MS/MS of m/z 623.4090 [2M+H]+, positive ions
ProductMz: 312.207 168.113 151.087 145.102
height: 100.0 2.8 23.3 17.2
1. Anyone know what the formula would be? C19H25N3O
2. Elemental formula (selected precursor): C38H51N6O2+
3. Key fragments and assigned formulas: 312.207 C19H26N3O+; 151.087 C8H11N2O+; 145.102 C11H13+
4. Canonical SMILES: CC(C)c1cc(C(=O)NCC2CCCc3ccccc32)nn1C
5. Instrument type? Bruker timsTOF Pro 2
6. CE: 20/40/60 eV combined
7. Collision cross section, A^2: 259.5
